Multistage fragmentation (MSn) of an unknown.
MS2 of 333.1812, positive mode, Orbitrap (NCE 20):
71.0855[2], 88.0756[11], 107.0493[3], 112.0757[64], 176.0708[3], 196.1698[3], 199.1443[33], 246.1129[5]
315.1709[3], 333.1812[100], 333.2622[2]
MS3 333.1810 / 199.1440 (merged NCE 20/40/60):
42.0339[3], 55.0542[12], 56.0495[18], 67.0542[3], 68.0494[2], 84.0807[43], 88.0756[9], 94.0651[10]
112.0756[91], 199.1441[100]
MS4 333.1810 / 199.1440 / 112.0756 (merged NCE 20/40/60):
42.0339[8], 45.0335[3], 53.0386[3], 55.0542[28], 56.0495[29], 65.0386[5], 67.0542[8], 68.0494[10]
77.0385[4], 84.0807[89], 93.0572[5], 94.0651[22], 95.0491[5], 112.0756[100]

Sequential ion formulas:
C18H25N2O4+, minus C8H6O2 gives C10H19N2O2+, minus C4H9NO gives C6H10NO+
ADDUCT	[M+H]+
FORMULA	C18H24N2O4
SMILES	C(=O)(C1CCN(C(=O)Cc2cccc(O)c2)CC1)N1CCOCC1
